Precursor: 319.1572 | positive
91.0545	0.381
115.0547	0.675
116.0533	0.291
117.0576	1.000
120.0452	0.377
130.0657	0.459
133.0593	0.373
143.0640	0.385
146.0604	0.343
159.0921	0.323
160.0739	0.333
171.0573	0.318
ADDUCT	[M+H]+
FORMULA	C16H19FN4O2
PRECURSOR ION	C16H20FN4O2+
FRAGMENTS	159.0921 C10H11N2+; 130.0657 C6H9FNO+; 91.0545 C7H7+
SMILES	COc1ccccc1-n1nccc1CN1CC(F)CC1C(N)=O
NAME	(2S,4R)-4-fluoro-1-{[1-(2-methoxyphenyl)-1H-pyrazol-5-yl]methyl}pyrrolidine-2-carboxamide
INSTRUMENT	Bruker timsTOF Pro 2
COLLISION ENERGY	60 eV
CCS	167.4
